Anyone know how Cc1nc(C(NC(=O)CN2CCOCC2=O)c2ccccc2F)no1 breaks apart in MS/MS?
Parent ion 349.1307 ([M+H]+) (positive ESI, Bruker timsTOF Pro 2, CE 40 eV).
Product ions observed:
{"mz": [86.061,114.055,122.041,142.050,149.051,150.036,191.062],
 "intensity": [0.90,1.00,0.04,0.21,0.10,0.09,0.06]}
